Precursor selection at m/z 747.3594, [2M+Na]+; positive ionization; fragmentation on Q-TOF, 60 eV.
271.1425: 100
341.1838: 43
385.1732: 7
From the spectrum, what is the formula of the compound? C19H26N2O5
What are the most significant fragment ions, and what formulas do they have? 385.1732 C19H26N2NaO5+; 341.1838 C18H26N2NaO3+; 271.1425 C14H20N2NaO2+
In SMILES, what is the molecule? COc1ccc(NC(=O)C(C)(C)C(=O)O)cc1NC(=O)C1CCCCC1
